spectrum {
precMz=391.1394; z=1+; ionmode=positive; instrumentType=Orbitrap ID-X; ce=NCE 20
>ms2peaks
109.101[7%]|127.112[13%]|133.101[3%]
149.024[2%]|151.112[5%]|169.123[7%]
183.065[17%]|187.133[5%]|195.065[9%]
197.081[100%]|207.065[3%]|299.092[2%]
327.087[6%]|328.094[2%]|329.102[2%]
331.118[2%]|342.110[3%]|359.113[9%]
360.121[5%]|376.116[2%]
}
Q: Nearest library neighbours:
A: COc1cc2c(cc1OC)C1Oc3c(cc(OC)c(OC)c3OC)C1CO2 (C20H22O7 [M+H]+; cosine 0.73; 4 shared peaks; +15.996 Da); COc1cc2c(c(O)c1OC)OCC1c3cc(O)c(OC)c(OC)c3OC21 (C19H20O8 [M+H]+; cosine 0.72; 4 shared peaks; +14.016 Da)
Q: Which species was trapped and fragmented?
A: [M+H]+
Q: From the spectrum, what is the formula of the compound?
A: C20H22O8
Q: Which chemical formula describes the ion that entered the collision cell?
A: C20H23O8+
Q: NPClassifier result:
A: Shikimates and Phenylpropanoids; Lignans; Dibenzocyclooctadienes lignans
Q: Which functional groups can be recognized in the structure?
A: ketone, methoxy, benzene ring
Q: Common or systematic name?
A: Abruquinone b
Q: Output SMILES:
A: COC1=C(OC)C(=O)C(C2COc3c(cc(OC)c(OC)c3OC)C2)=CC1=O
